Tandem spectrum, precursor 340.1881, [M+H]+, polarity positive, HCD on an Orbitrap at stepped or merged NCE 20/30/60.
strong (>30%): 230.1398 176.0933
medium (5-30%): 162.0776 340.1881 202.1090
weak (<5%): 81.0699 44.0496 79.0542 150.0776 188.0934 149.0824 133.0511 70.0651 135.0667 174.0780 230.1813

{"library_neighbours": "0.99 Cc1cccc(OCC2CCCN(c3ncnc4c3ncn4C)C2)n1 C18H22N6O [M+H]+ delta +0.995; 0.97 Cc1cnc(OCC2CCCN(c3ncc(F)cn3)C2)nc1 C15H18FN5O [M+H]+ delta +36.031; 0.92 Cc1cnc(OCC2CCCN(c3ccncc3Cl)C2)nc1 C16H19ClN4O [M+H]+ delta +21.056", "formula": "C17H21N7O", "groups": "piperidine; pyrazole; pyrimidine", "smiles": "Cc1cnc(OCC2CCCN(c3ncnc4c3cnn4C)C2)nc1"}
